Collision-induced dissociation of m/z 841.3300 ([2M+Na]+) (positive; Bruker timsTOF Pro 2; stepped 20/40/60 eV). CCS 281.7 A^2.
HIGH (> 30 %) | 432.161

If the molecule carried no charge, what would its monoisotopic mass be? 409.1712
What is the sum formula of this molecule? C24H27NO3S
